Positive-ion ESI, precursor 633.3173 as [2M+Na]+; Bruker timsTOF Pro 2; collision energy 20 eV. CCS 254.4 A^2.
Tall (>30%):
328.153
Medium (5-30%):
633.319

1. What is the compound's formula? C17H23NO4
